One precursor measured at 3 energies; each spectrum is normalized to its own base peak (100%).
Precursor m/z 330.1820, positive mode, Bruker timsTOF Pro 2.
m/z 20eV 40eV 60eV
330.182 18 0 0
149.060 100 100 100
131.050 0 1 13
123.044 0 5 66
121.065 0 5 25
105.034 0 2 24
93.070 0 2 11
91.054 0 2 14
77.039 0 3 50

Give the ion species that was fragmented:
[M+H]+
Key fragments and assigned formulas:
149.060 C9H9O2+; 131.050 C9H7O+; 123.044 C7H7O2+; 121.065 C8H9O+; 105.034 C7H5O+; 93.070 C7H9+; 91.054 C7H7+; 77.039 C6H5+
What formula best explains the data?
C18H23N3O3
What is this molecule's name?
4-[(2,3-dihydro-1,4-benzodioxin-6-yl)methyl]-2-[(4-methyl-1H-pyrazol-1-yl)methyl]morpholine
Which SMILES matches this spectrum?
Cc1cnn(CC2CN(Cc3ccc4c(c3)OCCO4)CCO2)c1
